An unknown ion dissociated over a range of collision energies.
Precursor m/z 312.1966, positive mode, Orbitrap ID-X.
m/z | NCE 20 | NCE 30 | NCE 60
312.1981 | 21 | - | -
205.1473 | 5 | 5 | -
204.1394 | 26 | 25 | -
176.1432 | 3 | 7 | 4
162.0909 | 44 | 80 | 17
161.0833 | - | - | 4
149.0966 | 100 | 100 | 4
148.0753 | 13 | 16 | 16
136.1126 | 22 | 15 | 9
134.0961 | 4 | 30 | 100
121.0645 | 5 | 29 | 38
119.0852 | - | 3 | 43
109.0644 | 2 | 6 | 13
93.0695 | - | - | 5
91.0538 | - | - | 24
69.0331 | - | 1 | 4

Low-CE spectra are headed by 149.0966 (C10H13O+); high-CE spectra are headed by 134.0961 (C9H12N+).
Question: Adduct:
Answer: [M+H]+
Question: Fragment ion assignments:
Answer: 204.1394 C13H18NO+, 162.0909 C10H12NO+, 149.0966 C10H13O+, 148.0753 C9H10NO+, 136.1126 C9H14N+, 134.0961 C9H12N+, 121.0645 C8H9O+, 119.0852 C9H11+
Question: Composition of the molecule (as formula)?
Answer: C20H25NO2
Question: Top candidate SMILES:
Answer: CCC(Oc1cccc(C)c1)C(=O)Nc1c(C)cc(C)cc1C
Question: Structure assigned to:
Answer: 2-(3-methylphenoxy)-N-(2,4,6-trimethylphenyl)butanamide
